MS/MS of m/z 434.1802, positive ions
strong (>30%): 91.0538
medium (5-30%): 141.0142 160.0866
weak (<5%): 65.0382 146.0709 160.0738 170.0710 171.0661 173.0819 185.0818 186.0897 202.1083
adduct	[M+H]+
candidate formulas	C22H26F2N3O2P (-0.3 ppm), C17H34Cl2FN3O2S (-0.8 ppm), C18H23F4N5O3 (-1.8 ppm), C24H21F2N5O (+3.5 ppm); 79 CHNOPSFCl formulas within 5 ppm
formula	C24H21F2N5O
fragments	186.0897 C10H10N4+, 185.0818 C10H9N4+, 170.0710 C10H8N3+, 160.0866 C9H10N3+, 141.0142 C7H3F2O+, 91.0538 C7H7+
rdbe	16
smiles	O=C(c1cc(F)ccc1F)N1CCC2(C1)Nc1cccnc1N=C2NCc1ccccc1
instrument	Orbitrap ID-X
collision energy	NCE 60%
